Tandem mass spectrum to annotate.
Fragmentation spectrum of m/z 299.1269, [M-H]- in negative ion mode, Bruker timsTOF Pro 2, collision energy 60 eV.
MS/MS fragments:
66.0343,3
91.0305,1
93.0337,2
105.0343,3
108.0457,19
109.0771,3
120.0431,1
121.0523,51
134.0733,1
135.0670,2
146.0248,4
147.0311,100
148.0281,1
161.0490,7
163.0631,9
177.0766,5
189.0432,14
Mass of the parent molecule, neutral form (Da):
300.1335
Proposed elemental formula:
C14H16N6O2
Substructures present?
amide; furan; pyrazole
Annotation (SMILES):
Cc1c(C(=O)Nc2nnc(-c3ccc(C)o3)[nH]2)c(C)nn1C
